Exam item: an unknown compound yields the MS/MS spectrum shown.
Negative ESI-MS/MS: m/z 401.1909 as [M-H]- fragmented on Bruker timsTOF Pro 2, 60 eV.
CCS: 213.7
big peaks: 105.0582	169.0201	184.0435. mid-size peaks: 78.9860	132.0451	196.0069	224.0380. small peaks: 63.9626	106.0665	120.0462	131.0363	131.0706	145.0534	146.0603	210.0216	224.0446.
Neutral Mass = 402.1977
Precursor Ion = C22H29N2O3S-
Formula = C22H30N2O3S
Groups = amide; tertiary amine; benzene ring
Smiles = Cc1ccc(S(C)(=O)=O)cc1NC(=O)CN(C)Cc1ccc(C(C)(C)C)cc1
